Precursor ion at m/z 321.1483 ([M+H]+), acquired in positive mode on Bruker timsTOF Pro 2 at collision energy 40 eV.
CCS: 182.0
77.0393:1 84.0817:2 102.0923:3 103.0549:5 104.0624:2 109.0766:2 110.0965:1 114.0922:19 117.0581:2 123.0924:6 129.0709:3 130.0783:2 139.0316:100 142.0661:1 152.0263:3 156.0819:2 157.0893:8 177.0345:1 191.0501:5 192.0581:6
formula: C16H21ClN4O
rdbe: 8
smiles: Cc1cc(Cl)ccc1Cn1cc(CN2CCCC2CO)nn1
name: [1-({1-[(4-chloro-2-methylphenyl)methyl]-1H-1,2,3-triazol-4-yl}methyl)pyrrolidin-2-yl]methanol
